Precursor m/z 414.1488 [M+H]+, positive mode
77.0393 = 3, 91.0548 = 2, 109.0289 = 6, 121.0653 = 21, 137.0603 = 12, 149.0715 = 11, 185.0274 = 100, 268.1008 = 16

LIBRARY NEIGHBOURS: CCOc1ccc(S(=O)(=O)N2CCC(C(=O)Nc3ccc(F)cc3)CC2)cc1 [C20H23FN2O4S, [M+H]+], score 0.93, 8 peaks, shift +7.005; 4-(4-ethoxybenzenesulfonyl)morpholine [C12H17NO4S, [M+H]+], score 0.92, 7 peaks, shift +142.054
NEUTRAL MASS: 413.1409
FORMULA: C21H23N3O4S
FRAGMENTS: 268.1008 C13H18NO3S+, 185.0274 C8H9O3S+, 121.0653 C8H9O+
GROUPS: sulfonamide, benzene ring, piperidine
SMILES: CCOc1ccc(S(=O)(=O)N2CCCCC2c2nc(-c3ccccc3)no2)cc1
INSTRUMENT: Bruker timsTOF Pro 2
COLLISION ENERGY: 40 eV
CCS: 199.5
